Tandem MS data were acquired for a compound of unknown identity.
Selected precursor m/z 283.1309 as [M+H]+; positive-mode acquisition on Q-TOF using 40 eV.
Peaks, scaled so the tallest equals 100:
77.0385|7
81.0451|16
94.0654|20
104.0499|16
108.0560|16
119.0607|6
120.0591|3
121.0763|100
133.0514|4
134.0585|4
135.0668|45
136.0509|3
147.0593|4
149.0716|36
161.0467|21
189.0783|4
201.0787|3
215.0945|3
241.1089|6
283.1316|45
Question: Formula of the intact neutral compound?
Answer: C14H14N6O
Question: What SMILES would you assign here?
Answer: N(C(=O)C1CCn2cncc2C1)c1ccc2nncn2c1
